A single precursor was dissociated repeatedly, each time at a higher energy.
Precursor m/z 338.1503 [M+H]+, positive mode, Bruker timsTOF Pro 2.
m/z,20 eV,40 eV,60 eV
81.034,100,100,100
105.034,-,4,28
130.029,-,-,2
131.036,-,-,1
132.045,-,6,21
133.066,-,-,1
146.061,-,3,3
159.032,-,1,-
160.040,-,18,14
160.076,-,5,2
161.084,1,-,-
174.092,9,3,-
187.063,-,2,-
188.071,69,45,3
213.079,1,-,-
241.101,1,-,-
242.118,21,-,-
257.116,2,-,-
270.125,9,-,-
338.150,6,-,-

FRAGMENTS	188.071 C11H10NO2+, 160.040 C9H6NO2+, 132.045 C8H6NO+, 105.034 C7H5O+, 81.034 C5H5O+
FORMULA	C19H19N3O3
SMILES	CCOc1ccc2cc(C(=O)N(CCC#N)Cc3ccco3)[nH]c2c1
